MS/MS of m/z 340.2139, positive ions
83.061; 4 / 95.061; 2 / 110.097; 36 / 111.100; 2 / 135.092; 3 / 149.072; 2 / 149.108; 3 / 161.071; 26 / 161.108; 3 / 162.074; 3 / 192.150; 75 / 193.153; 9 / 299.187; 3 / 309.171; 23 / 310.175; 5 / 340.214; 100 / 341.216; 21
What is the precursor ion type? [M+H]+. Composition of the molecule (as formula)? C19H25N5O. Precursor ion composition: C19H26N5O+. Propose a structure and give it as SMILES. CN(CC1CCCN(C)C1c1cncn1C)c1nc2ccccc2o1. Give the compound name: N-methyl-N-{[(2R,3S)-1-methyl-2-(1-methyl-1H-imidazol-5-yl)piperidin-3-yl]methyl}-1,3-benzoxazol-2-amine. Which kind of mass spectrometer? Bruker timsTOF Pro 2. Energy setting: 20 eV. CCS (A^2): 178.6.
